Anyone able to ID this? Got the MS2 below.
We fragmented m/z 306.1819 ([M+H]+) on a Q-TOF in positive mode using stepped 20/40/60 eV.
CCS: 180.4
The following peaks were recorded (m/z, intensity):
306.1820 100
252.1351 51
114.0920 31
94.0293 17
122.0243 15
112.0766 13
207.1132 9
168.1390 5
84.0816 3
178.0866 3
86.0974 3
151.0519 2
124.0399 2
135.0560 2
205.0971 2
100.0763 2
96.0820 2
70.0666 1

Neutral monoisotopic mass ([M+H]+): 306.1819 - 1.0073 = 305.1746 Da
We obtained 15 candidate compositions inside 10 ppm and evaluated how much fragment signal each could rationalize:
C16H23N3O3 +2.2 ppm, 97%
C11H24ClN7O +5.0 ppm, 86%
C10H24N7O2P +5.6 ppm, 86%
Since C16H23N3O3 explains more fragment intensity than any rival, it was chosen (+2.2 ppm, RDBE 7).
Breaking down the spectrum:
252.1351 C12H18N3O3+, loss of C4H6
207.1132 C11H15N2O2+, loss of C5H9NO
168.1390 C10H18NO+, loss of C6H6N2O2
122.0243 C6H4NO2+, loss of C10H20N2O
114.0920 C6H12NO+, loss of C10H12N2O2
112.0766 C6H10NO+, loss of C10H14N2O2
94.0293 C5H4NO+, loss of C11H20N2O2
84.0816 C5H10N+, loss of C11H14N2O3
Cleavage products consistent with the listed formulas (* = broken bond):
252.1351 *N(CC1CN(C)CCO1)C(=O)c1cncc(O)c1
207.1132 *CN(CC1CC1)C(=O)c1cncc(O)c1
122.0243 *C(=O)c1cncc(O)c1
114.0920 *CC1CN(C)CCO1
Our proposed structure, CN1CCOC(CN(CC2CC2)C(=O)c2cncc(O)c2)C1, matches the formula C16H23N3O3.
Note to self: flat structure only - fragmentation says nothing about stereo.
